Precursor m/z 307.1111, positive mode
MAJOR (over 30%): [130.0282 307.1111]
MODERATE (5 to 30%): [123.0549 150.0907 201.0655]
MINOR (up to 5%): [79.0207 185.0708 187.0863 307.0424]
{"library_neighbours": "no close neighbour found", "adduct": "[M+H]+", "formula": "C15H18N2O3S", "smiles": "O=S(=O)(CC(C)C)C1CN(C(=O)c2ccc(C#N)cc2)C1", "instrument": "Orbitrap ID-X", "collision_energy": "20% (normalized)"}
